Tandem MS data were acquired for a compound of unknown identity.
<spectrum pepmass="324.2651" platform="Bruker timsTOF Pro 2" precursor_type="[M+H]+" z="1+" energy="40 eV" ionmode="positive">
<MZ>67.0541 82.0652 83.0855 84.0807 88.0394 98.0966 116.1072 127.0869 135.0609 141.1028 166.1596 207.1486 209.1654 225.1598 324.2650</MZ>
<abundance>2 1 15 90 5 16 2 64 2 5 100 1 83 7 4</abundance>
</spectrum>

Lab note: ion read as [M+H]+, so M = 324.2651 - 1.0073 = 323.2578 Da.
There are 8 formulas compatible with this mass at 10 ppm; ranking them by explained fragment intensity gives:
C18H33N3O2 +1.7 ppm, 99%
C14H29N9 +10.0 ppm, 57%
C11H30FN9O +6.5 ppm, 53%
m/z 225.1598 -> C12H21N2O2+ (from C18H33N3O2); no match within C14H29N9.
With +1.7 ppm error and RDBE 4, C18H33N3O2 fits the fragments better than the alternatives.
Interpretation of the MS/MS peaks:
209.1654 C12H21N2O+, loss of C6H13NO
166.1596 C11H20N+, loss of C7H14N2O2
127.0869 C6H11N2O+, loss of C12H23NO
98.0966 C6H12N+, loss of C12H22N2O2
84.0807 C5H10N+, loss of C13H24N2O2; tetrahydropyridinium (piperidine type)
Substructure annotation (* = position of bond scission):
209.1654 *C(=O)NC1CCCN(C2CCCCC2)C1
166.1596 *C1CCCN(C2CCCCC2)C1
127.0869 *C(=O)NC1CCCN(*)C1
84.0807 *C1CCCN(*)C1
Match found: C18H33N3O2 / CN(CC(O)C1CC1)C(=O)NC1CCCN(C2CCCCC2)C1
